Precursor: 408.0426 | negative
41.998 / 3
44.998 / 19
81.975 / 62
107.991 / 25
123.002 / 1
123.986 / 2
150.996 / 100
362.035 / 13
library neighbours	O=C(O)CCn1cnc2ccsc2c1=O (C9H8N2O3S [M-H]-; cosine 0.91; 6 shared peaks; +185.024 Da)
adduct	[M+HCOO]-
formula	C16H14ClN3O3S
diagnostic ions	41.998 = cyanate
groups	amide, methoxy, benzene ring, thiophene, pyrimidine, aryl chloride
smiles	COc1cc(Cl)ccc1C(=O)NCCn1cnc2ccsc2c1=O
instrument	Orbitrap ID-X, MSn scans merged into one pseudo-MS2
collision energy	stepped or merged NCE 15/20/40/60
